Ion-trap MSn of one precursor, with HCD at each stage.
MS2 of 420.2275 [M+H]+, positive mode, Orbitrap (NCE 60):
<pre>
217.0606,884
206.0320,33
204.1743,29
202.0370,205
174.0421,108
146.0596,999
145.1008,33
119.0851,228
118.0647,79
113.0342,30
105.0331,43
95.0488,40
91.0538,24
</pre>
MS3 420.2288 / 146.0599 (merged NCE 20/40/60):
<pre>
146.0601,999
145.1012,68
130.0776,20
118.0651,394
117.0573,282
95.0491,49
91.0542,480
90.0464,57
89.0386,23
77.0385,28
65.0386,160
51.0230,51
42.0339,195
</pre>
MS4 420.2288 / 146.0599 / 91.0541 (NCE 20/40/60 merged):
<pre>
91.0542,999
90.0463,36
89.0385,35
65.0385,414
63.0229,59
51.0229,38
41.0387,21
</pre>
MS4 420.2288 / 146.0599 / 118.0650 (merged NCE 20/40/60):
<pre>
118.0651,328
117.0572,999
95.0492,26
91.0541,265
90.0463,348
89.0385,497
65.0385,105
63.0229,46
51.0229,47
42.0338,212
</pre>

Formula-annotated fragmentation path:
C25H30N3O3+, minus C16H22N2O2 gives C9H8NO+, minus C2HNO gives C7H7+
C25H30N3O3+, minus C16H22N2O2 gives C9H8NO+, minus CO gives C8H8N+
MolecularFormula:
C25H29N3O3
Connectivity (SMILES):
Cc1cc(CC2CCN(C(=O)c3ccc(C4(C)NC(=O)NC4=O)cc3)CC2)ccc1C
